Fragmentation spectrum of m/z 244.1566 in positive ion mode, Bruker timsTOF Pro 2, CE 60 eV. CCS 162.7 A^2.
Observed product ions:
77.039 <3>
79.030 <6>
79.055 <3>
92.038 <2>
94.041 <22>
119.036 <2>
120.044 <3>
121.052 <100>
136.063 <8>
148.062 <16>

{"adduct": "[M+H]+", "formula": "C13H17N5", "name": "N-[2-(cyclohex-1-en-1-yl)ethyl]-[1,2,4]triazolo[4,3-b]pyridazin-6-amine", "smiles": "C1=C(CCNc2ccc3nncn3n2)CCCC1"}
